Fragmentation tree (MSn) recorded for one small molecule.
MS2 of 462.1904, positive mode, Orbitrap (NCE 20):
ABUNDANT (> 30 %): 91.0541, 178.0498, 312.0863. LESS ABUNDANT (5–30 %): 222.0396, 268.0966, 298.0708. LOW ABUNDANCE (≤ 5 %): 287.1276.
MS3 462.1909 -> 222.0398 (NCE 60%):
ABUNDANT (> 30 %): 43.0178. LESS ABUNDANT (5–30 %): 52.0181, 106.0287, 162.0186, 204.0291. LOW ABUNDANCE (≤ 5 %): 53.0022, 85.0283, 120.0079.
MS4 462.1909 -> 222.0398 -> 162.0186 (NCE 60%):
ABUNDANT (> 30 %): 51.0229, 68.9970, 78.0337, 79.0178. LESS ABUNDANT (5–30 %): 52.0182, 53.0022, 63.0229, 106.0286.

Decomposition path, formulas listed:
C27H28NO6+ -(C17H20O)-> C10H8NO5+ -(C2H4O2)-> C8H4NO3+
- What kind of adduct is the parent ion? [M+H]+
- Which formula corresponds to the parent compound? C27H27NO6
- Structure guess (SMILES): c1cccc(COC(=O)C2=C(N)Oc3cc(C)oc(=O)c3C2c2ccccc2OCCCC)c1
- What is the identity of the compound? benzyl 2-amino-4-(2-butoxyphenyl)-7-methyl-5-oxo-4H,5H-pyrano[4,3-b]pyran-3-carboxylate
